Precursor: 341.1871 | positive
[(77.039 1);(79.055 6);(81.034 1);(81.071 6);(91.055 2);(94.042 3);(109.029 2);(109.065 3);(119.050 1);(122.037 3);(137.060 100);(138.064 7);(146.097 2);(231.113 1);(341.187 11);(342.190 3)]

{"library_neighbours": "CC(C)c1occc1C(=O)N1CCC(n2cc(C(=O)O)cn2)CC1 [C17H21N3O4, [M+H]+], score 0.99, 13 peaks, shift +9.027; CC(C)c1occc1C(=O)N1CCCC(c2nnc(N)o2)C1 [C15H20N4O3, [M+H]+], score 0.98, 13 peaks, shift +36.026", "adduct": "[M+H]+", "candidate_formulas": "C11H26FN6O3P (+3.0 ppm), C20H24N2O3 (+3.3 ppm), C10H22F2N8O3 (+4.5 ppm), C16H28F3O2P (+5.7 ppm), C15H30F2N2S2 (-5.9 ppm); 41 CHNOPSFCl formulas within 10 ppm", "formula": "C20H24N2O3", "smiles": "CC(C)c1occc1C(=O)N(C)C1CCCN(c2ccccc2)C1=O", "instrument": "Bruker timsTOF Pro 2", "collision_energy": "20/40/60 eV combined"}
